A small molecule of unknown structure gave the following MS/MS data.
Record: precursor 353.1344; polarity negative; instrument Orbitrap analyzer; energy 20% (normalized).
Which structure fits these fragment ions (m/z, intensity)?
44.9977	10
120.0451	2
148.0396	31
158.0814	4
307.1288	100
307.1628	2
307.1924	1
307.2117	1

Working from [M+HCOO]-: M = 353.1344 - 44.9982 = 308.1362 Da.
Of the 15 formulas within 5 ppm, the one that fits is C15H20N2O5 (-3.3 ppm, RDBE 7).
Going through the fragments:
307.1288 C15H19N2O5-, loss of formic acid from the adduct (CH2O2)
158.0814 C7H12NO3-, loss of C9H9NO4
148.0396 C8H6NO2-, loss of C8H15NO5
Substructures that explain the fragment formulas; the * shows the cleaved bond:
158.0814 *C(=O)NCC(C)(O)CCOC
148.0396 *Cn1c(=O)oc2ccccc21
Our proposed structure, COCCC(C)(O)CNC(=O)Cn1c(=O)oc2ccccc21, matches the formula C15H20N2O5.
